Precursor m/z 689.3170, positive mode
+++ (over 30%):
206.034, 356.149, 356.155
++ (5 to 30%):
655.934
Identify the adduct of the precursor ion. [2M+Na]+. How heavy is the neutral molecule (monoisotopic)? 333.1623. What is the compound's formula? C16H23N5OS. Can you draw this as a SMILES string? Cc1n[nH]c(C)c1NC(=O)CSc1ncc(C(C)C)n1C1CC1. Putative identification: 2-{[1-cyclopropyl-5-(propan-2-yl)-1H-imidazol-2-yl]sulfanyl}-N-(3,5-dimethyl-1H-pyrazol-4-yl)acetamide. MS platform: Bruker timsTOF Pro 2. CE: 60 eV. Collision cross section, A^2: 257.4.
